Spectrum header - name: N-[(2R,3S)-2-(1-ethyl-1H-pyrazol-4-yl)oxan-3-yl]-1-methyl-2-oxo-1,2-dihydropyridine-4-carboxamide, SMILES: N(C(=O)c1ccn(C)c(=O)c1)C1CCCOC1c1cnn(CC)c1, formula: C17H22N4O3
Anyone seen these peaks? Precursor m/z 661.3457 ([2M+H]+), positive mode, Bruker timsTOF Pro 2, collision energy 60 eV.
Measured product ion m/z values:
Dominant (>30%): 179.1183 [C10H15N2O+]. Intermediate (5-30%): 109.0765 [C6H9N2+] / 235.1088 [C12H15N2O3+]. Minor (<5%): 136.0399 [C7H6NO2+] / 151.0872 [C8H11N2O+] / 153.0662 [C7H9N2O2+] / 217.0981 [C12H13N2O2+].
